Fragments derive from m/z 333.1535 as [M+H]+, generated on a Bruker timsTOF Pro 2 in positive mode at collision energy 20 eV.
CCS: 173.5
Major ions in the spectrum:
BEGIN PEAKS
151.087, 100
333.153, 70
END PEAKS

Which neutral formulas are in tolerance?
C10H25ClN4O6 (-0.1 ppm), C14H19F3N4O2 (+0.6 ppm), C19H22ClFN2 (+2.0 ppm), C17H18F2N4O (+4.1 ppm), C20H17FN4 (+7.5 ppm); 51 CHNOPSFCl formulas within 10 ppm
Predicted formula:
C14H19F3N4O2
Q: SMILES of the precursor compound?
CC(C)c1cc(C(=O)N2CC(C(N)=O)C(C(F)(F)F)C2)nn1C
